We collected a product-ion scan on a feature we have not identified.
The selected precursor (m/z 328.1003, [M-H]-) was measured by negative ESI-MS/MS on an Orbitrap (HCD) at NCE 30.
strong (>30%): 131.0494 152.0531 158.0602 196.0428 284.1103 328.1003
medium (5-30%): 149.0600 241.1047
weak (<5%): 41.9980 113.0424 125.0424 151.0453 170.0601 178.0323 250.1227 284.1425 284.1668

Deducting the [M-H]- adduct from the precursor gives 328.1003 + 1.0073 = 329.1076 Da.
With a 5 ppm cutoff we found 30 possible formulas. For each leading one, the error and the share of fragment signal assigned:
C8H17F2N7O3S -1.8 ppm, 87%
C10H15N7O6 -2.4 ppm, 96%
C18H19NO3S -3.0 ppm, 99%
C18H19NO3S explains m/z 125.0424 as C7H9S-, a fragment for which C10H15N7O6 has no subformula.
Fragment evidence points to C18H19NO3S; deviation -3.0 ppm, 10 rings plus double bonds.
Which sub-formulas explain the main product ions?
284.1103 C17H18NOS-, loss of carbon dioxide (CO2)
196.0428 C9H10NO2S-, loss of C9H8O
178.0323 C9H8NOS-, loss of C9H10O2
152.0531 C8H10NS-, loss of C10H8O3
151.0453 C8H9NS-, loss of C10H9O3
131.0494 C9H7O-, loss of C9H11NO2S
125.0424 C7H9S-, loss of C11H9NO3
Substructures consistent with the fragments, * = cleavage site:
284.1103 *c1c(NC(=O)CCc2ccccc2)sc2c1CCCC2
196.0428 *Nc1sc2c(c1C(=O)O)CCCC2
152.0531 *Nc1sc2c(c1*)CCCC2
151.0453 *Nc1sc2c(c1*)CCCC2
Our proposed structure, O=C(CCc1ccccc1)Nc1sc2c(c1C(=O)O)CCCC2, matches the formula C18H19NO3S.
